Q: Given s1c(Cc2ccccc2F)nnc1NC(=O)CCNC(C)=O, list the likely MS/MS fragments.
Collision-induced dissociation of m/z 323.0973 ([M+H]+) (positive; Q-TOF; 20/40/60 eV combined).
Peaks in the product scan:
| mz | Relative intensity (%) | assignment |
| :-: | :-: | :-: |
| 72.0458 | 2 | C3H6NO+ |
| 75.0025 | 3 |  |
| 109.0459 | 9 | C7H6F+ |
| 114.0127 | 3 |  |
| 114.0558 | 10 | C5H8NO2+ |
| 210.0508 | 100 | C9H9FN3S+ |
| 264.0611 | 9 | C12H11FN3OS+ |
| 323.0985 | 7 | C14H16FN4O2S+ |
